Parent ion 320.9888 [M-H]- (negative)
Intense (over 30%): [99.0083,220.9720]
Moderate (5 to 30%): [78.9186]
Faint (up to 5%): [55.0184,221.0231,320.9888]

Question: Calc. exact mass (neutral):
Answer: 321.9953
Question: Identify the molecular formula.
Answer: C13H11BrN2O3
Question: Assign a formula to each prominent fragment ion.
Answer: 220.9720 C9H6BrN2-, 99.0083 C4H3O3-, 78.9186 Br-
Question: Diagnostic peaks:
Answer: 78.9186 = bromide
Question: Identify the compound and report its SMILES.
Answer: O=C(O)CCC(=O)Nc1ccc(Br)c2cccnc12
Question: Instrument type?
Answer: Orbitrap ID-X
Question: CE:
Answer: 20% (normalized)
